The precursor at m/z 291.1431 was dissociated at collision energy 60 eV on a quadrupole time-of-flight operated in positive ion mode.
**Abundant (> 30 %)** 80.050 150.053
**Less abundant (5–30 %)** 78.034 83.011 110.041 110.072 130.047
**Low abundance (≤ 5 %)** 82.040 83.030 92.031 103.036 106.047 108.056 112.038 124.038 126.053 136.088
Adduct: [M+H]+
Neutral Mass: 290.1354
Precursor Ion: C12H18F3N4O+
Formula: C12H17F3N4O
Rdbe: 5
Groups: methoxy; tertiary amine; pyrrolidine; trifluoromethyl
Smiles: COC1CC(c2nc(C3CC3)n[nH]2)N(CC(F)(F)F)C1
